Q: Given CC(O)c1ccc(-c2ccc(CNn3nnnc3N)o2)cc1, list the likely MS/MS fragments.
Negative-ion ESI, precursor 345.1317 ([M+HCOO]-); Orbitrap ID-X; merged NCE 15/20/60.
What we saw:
S above 30% of base peak | 44.9976,84.0309 [CH2N5-]
M 5-30% | 42.0093
